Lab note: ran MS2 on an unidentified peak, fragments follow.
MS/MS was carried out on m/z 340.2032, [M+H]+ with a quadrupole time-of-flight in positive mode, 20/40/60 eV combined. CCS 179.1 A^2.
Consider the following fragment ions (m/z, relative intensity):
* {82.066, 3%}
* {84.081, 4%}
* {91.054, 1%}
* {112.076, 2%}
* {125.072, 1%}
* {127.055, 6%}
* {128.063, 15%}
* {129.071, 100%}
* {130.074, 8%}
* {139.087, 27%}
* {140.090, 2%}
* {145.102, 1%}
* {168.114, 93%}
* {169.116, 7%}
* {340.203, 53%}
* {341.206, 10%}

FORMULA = C20H25N3O2
SMILES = Cc1noc(C2CCCN(C(=O)CC3CCc4ccccc4C3)C2)n1
NAME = 1-[3-(3-methyl-1,2,4-oxadiazol-5-yl)piperidin-1-yl]-2-(1,2,3,4-tetrahydronaphthalen-2-yl)ethan-1-one
